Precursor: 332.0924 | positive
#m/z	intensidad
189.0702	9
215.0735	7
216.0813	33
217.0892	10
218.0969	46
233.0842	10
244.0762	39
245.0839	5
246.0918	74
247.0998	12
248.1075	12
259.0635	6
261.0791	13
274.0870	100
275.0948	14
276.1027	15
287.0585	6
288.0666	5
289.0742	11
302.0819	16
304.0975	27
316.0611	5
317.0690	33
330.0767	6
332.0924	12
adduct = [M]+
formula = C20H14NO4+
precursor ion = C20H14NO4+
neutral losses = CH3 (a methyl radical) to 317.0690; CO (carbon monoxide) to 304.0975
class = Benzophenanthridine alkaloids / Quaternary benzophenanthridine alkaloids
np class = Alkaloids; Tyrosine alkaloids
smiles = C[n+]1cc2c3c(ccc2c2ccc4cc5c(cc4c21)OCO5)OCO3
name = Sanguinarine
instrument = Orbitrap ID-X
collision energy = NCE 60
